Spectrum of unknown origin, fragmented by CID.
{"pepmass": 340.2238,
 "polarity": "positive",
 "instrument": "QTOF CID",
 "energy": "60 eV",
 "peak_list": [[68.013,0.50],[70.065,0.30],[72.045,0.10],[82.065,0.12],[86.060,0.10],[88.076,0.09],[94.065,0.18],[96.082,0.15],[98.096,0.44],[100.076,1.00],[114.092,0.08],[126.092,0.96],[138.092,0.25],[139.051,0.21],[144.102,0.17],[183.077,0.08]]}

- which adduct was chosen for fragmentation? [M+H]+
- What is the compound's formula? C17H29N3O4
- Compound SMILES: C(=O)(c1cc(C(CC)CC)no1)N(C)CC(O)CN1CCOCC1
- What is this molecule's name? N-[2-hydroxy-3-(morpholin-4-yl)propyl]-N-methyl-3-(pentan-3-yl)-1,2-oxazole-5-carboxamide
